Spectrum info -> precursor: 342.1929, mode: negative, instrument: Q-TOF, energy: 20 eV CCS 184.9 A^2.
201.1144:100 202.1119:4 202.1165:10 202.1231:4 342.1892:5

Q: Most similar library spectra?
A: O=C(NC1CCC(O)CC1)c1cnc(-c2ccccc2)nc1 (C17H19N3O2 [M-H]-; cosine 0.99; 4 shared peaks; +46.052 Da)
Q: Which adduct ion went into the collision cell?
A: [M-H]-
Q: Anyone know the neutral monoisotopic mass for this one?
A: 343.2008
Q: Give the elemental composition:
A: C18H25N5O2
Q: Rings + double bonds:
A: 9
Q: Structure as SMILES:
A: N#Cc1ccc(NCC2CCN(CCC(=O)N3CCOCC3)C2)nc1
